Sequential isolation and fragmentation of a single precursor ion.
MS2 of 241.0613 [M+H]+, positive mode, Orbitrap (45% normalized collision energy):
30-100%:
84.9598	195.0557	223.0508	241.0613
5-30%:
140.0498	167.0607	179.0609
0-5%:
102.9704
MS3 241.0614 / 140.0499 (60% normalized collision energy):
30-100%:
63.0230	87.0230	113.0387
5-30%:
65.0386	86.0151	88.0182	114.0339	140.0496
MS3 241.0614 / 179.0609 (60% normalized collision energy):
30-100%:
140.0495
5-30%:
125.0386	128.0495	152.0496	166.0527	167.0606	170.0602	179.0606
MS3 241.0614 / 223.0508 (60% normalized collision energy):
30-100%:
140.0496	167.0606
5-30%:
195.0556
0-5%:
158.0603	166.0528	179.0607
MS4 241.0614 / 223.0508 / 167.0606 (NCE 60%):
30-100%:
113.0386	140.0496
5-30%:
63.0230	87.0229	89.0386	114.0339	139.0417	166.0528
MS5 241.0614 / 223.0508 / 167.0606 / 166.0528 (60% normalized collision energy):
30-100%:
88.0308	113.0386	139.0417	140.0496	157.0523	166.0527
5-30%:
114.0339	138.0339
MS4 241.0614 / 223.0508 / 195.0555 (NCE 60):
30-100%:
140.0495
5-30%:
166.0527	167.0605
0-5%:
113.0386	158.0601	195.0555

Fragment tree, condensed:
C13H9N2O3+, minus CH2O3 gives C12H7N2+
C13H9N2O3+, minus H2O gives C13H7N2O2+, minus C2O2 gives C11H7N2+, minus H gives C11H6N2+
C13H9N2O3+, minus H2O gives C13H7N2O2+, minus CO gives C12H7N2O+
Neutral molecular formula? C13H8N2O3
Which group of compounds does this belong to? Phenanthrolines
Putative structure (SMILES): c1cc2cccnc2c2[nH]cc(C(=O)O)c(=O)c12
Annotated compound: 1,4-DPCA
